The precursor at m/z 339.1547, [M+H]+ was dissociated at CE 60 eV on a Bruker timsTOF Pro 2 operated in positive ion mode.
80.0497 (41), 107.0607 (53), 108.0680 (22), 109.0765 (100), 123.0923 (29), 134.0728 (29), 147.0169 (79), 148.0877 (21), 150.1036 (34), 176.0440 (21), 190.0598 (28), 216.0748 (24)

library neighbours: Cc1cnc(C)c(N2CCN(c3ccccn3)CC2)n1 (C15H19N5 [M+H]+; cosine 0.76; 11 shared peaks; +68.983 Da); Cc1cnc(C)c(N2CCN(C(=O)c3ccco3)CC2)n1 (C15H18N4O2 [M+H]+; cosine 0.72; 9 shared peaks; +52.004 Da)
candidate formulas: C11H23ClN6O4 (+1.5 ppm), C15H17F3N6 (+2.2 ppm), C14H27O7P (-6.0 ppm), C14H27FN2O2S2 (-7.0 ppm), C12H26N4O3S2 (+8.3 ppm); 52 CHNOPSFCl formulas within 10 ppm
formula: C15H17F3N6
groups: piperazine, pyrimidine, trifluoromethyl
smiles: Cc1cnc(C)c(N2CCN(c3nccc(C(F)(F)F)n3)CC2)n1
name: 2,5-dimethyl-3-{4-[4-(trifluoromethyl)pyrimidin-2-yl]piperazin-1-yl}pyrazine
